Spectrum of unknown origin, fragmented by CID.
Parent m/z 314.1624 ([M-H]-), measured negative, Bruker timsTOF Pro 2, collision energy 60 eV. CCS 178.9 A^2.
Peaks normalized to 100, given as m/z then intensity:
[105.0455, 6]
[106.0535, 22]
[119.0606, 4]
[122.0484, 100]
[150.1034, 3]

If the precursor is [M-H]-, then M = 314.1624 + 1.0073 = 315.1697 Da.
23 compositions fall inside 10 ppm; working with C16H21N5O2 (+0.5 ppm; RDBE 9).
Key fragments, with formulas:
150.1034 C8H12N3-, loss of C8H8N2O2
119.0606 C7H7N2-, loss of C9H13N3O2
106.0535 C6H6N2-, loss of C10H14N3O2
105.0455 C6H5N2-, loss of C10H15N3O2
Parts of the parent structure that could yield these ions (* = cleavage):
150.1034 *N1CCCCC1c1cn[nH]c1
119.0606 *CCCC(*)c1cn[nH]c1
106.0535 *Nc1cc(C)cnc1*
105.0455 *Nc1cc(C)cnc1*
Everything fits N-(2-methoxy-5-methylpyridin-3-yl)-2-(1H-pyrazol-4-yl)piperidine-1-carboxamide, C16H21N5O2, SMILES COc1ncc(C)cc1NC(=O)N1CCCCC1c1cn[nH]c1.
